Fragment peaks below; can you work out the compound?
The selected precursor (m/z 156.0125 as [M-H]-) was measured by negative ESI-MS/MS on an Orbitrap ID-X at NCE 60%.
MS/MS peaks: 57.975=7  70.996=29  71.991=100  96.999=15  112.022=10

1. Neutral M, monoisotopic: 157.0197
2. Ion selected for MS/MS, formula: C6H6NO2S-
3. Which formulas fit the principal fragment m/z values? 112.022 C5H6NS-, 96.999 C4H3NS-
4. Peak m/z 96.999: C4H3NS-
5. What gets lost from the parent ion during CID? CO2 (carbon dioxide) to 112.022
6. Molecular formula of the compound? C6H7NO2S
7. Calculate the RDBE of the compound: 4
8. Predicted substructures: carboxylic acid
9. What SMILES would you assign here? Cc1nsc(C)c1C(=O)O
10. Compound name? dimethyl-1,2-thiazole-4-carboxylic acid
